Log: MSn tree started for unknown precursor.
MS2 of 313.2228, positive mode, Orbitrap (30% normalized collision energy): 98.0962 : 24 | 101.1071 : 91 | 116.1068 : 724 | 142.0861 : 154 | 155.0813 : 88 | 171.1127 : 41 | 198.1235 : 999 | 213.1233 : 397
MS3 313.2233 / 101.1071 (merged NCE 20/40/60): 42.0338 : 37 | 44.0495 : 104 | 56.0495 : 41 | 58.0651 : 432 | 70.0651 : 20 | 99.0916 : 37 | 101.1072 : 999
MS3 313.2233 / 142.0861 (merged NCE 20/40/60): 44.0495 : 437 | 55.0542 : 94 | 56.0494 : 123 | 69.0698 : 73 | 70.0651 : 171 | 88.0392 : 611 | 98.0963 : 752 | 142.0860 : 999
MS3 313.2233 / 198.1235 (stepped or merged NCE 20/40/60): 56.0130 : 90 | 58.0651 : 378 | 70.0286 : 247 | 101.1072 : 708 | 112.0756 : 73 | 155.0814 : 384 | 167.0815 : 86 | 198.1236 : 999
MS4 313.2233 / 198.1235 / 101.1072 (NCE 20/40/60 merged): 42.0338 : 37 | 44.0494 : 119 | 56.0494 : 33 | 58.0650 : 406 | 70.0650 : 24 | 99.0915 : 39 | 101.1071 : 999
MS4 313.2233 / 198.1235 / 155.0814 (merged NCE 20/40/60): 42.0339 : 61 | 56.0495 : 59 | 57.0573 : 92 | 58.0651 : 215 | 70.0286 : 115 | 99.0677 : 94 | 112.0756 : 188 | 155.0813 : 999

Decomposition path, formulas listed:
C15H29N4O3+, minus C10H16N2O3 gives C5H13N2+
C15H29N4O3+, minus C8H17N3O gives C7H12NO2+
C15H29N4O3+, minus C6H13NO gives C9H16N3O2+, minus C4H3NO2 gives C5H13N2+
C15H29N4O3+, minus C6H13NO gives C9H16N3O2+, minus C2H5N gives C7H11N2O2+
Question: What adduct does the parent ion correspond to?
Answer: [M+H]+
Question: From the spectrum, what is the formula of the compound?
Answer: C15H28N4O3
Question: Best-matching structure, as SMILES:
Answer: CN1CCN(C(=O)CCNC(=O)N2CCCC(CO)C2)CC1
Question: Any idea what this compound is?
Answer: 3-(hydroxymethyl)-N-[3-(4-methylpiperazin-1-yl)-3-oxopropyl]piperidine-1-carboxamide
